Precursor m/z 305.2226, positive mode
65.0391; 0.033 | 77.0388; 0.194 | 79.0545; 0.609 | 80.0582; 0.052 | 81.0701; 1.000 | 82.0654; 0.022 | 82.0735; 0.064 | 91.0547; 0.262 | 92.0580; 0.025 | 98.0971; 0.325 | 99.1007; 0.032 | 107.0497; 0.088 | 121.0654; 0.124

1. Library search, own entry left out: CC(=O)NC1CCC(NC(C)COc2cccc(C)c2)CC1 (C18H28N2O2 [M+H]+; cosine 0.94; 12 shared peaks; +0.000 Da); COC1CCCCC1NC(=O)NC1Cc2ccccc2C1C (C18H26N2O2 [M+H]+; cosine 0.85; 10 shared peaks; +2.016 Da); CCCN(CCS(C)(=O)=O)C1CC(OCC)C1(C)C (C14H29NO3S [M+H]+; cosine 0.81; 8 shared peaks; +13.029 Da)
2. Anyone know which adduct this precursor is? [M+H]+
3. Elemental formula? C18H28N2O2
4. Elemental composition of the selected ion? C18H29N2O2+
5. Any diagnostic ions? 77.0388 = phenyl
6. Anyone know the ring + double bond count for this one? 6
7. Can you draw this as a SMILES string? N(C(C)COc1ccccc1C)C1CCC(NC(C)=O)CC1
8. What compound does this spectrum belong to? N-(4-{[1-(2-methylphenoxy)propan-2-yl]amino}cyclohexyl)acetamide
9. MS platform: Bruker timsTOF Pro 2
10. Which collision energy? 60 eV
11. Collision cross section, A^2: 183.9
